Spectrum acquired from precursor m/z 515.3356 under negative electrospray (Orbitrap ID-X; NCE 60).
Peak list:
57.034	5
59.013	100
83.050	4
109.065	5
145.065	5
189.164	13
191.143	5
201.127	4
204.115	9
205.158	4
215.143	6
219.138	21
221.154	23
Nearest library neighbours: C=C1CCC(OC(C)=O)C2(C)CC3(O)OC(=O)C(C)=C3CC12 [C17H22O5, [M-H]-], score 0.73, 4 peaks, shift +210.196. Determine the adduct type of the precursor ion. [M-H]-. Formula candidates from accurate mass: C26H52Cl2F2N2O (+0.8 ppm), C25H49FN6S2 (-3.0 ppm), C31H48O6 (-4.3 ppm), C23H50ClFN4O5 (-4.8 ppm); 53 CHNOPSFCl formulas within 5 ppm. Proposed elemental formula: C31H48O6. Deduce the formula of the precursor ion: C31H47O6-. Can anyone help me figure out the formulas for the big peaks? 221.154 C14H21O2-, 219.138 C14H19O2-, 204.115 C13H16O2-, 189.164 C14H21-, 59.013 C2H3O2-. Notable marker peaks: 59.013 = acetate or sugar cross-ring ion. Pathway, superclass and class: Terpenoids > Triterpenoids > Fusidane triterpenoids. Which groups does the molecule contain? carboxylic acid, ester, alcohol, steroid-type tetracycle, prenyl. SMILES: CC(=O)OC1CC2(C)C(CC(O)C3C4(C)CCC(O)C(C)C4CCC32C)C1=C(CCC=C(C)C)C(=O)O. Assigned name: fusidic acid.
